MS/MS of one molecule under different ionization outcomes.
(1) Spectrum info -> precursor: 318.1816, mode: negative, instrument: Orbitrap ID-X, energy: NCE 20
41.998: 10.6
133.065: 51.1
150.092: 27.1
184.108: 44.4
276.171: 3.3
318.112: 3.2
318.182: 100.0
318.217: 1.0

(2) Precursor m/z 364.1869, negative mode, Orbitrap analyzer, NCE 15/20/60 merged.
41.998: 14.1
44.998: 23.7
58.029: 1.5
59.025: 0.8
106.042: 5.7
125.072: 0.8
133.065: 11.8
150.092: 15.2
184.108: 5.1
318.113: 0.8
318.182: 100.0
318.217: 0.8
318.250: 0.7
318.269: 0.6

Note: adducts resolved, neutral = 319.1889 from 318.1816 as [M-H]-, 319.1887 from 364.1869 as [M+HCOO]-.
Question: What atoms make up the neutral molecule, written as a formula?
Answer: C17H25N3O3
Question: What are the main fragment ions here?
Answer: from the [M+HCOO]- precursor, 318.182 C17H24N3O3-; 184.108 C8H14N3O2-; 150.092 C9H12NO-; 133.065 C9H9O-; 41.998 CNO-
Question: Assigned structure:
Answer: c1(CC(C)NC(=O)NC2CCN(C(C)=O)CC2)ccc(O)cc1
